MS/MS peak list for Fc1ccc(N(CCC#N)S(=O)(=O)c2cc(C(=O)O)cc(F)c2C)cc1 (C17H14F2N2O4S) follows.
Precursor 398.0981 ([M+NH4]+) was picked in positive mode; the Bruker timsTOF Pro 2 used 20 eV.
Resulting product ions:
124.056 (4%) / 164.075 (66%) / 363.061 (100%) / 365.060 (2%) / 381.073 (6%) / 398.099 (3%)
CCS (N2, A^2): 188.0
